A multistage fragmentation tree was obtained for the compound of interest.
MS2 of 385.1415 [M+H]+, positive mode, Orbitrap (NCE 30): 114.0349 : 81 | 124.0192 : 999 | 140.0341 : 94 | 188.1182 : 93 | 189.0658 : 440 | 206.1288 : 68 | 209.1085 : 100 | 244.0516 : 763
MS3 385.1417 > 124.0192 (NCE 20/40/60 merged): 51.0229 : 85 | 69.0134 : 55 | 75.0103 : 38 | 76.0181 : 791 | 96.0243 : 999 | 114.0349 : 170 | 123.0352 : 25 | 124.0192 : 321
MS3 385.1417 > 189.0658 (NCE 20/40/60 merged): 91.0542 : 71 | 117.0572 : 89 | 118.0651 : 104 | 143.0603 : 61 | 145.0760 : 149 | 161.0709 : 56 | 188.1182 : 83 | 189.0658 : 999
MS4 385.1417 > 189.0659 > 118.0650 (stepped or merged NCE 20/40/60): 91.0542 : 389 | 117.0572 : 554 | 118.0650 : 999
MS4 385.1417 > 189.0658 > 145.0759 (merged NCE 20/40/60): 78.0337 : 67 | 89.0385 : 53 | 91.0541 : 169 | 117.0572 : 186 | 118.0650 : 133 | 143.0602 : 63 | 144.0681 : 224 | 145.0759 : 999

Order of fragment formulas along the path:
C18H18FN6O3+ -(C12H15N5O2)-> C6H3FNO+
{"formula": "C18H17FN6O3", "smiles": "CCN(CCc1cn(-c2cncc(C(=O)O)c2)nn1)C(=O)c1cncc(F)c1"}
